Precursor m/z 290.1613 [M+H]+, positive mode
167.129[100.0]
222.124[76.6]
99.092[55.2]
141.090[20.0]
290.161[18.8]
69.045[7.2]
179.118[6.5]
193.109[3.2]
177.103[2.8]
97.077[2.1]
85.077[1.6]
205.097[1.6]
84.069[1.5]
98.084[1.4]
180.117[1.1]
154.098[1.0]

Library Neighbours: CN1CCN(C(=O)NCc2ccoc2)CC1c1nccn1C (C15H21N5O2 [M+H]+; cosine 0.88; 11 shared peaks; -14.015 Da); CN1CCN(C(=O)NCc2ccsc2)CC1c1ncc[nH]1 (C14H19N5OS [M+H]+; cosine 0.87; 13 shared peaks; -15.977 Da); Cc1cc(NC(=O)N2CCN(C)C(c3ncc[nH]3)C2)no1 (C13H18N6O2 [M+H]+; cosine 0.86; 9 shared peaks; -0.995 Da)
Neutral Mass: 289.1539
Formula: C14H19N5O2
Fragments: 222.124 C11H16N3O2+, 167.129 C8H15N4+, 99.092 C5H11N2+
Smiles: CN1CCN(C(=O)NCc2ccoc2)CC1c1ncc[nH]1
Instrument: Bruker timsTOF Pro 2
Collision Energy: 20 eV
Ccs: 165.7
